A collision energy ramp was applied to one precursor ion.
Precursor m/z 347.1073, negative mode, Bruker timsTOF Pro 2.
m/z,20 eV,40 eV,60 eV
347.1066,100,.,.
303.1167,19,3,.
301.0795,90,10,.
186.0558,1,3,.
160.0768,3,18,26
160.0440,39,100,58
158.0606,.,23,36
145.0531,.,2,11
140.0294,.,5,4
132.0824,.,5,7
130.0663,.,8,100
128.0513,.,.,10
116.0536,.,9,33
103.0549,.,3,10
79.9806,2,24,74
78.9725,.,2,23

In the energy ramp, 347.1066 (C17H19N2O4S-) starts as the base peak and 130.0663 (C9H8N-) ends as it.
Adduct	[M-H]-
Formula	C17H20N2O4S
Smiles	CN1C(=O)CC(C(=O)NC2(C(=O)O)CCSCC2)c2ccccc21
